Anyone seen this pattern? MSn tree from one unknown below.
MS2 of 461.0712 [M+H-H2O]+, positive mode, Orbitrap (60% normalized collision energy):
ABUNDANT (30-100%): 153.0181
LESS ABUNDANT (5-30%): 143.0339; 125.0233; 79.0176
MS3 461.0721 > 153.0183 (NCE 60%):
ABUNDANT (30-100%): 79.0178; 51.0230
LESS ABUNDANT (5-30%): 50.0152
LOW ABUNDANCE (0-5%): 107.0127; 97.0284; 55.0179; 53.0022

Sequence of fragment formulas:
C21H17O12+ -(C14H12O8)-> C7H5O4+
Which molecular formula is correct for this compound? C21H18O13. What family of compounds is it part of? Benzene and substituted derivatives / Benzoic acids and derivatives. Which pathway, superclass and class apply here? Shikimates and Phenylpropanoids; Phenolic acids (C6-C1); Gallotannins. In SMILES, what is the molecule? C1(C(=O)O)=CC(OC(=O)c2cc(O)c(O)c(O)c2)C(O)C(OC(=O)c2cc(O)c(O)c(O)c2)C1. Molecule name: 3,5-Di-O-galloylshikimic acid. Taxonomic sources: Castanopsis sieboldii, Castanopsis cuspidata.
